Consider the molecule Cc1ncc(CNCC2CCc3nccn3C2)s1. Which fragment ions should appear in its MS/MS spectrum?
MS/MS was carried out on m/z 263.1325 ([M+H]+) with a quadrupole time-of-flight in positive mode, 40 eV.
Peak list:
peak 70.995 / 0.07
peak 112.022 / 1.00 (C5H6NS+)
peak 121.077 / 0.09 (C7H9N2+)
peak 123.092 / 0.05 (C7H11N2+)
peak 152.119 / 0.10 (C8H14N3+)
Ion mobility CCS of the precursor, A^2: 158.7
